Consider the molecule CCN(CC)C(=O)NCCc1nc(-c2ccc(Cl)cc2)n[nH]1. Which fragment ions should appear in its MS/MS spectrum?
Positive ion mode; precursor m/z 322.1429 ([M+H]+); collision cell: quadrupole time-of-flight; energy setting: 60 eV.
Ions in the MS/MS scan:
STRONG (30-100%) | 72.044 [C3H6NO+] / 74.096 [C4H12N+] / 111.000 [C6H4Cl+] / 118.053 / 138.011 / 153.022 / 193.041 / 206.048 [C10H9ClN3+]
MEDIUM (5-30%) | 117.045 / 126.011
